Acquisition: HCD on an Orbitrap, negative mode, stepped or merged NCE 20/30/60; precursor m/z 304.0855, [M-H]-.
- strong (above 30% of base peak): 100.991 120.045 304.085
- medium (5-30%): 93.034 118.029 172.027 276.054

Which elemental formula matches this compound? C15H16ClN3O2. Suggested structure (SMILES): CC(C(=O)NC1CCOc2ccccc21)n1cc(Cl)cn1.
